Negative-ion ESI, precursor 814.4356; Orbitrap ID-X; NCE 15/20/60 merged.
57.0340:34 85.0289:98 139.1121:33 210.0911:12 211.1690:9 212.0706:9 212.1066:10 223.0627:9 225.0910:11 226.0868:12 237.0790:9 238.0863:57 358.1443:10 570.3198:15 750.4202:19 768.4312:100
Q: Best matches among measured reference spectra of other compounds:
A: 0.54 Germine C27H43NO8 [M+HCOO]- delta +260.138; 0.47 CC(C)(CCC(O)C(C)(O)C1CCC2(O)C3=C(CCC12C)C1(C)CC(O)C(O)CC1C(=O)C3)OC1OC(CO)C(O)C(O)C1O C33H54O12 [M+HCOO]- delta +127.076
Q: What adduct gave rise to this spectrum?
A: [M+HCOO]-
Q: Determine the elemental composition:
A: C43H63NO11
Q: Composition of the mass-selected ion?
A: C44H64NO13-
Q: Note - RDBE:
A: 13
Q: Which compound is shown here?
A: selamectin
Q: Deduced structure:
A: COC1CC(OC2C(C)=CCC3CC(CC4(CCC(C)C(C5CCCCC5)O4)O3)OC(=O)C3C=C(C)C(=NO)C4OCC(=CC=CC2C)C34O)OC(C)C1O
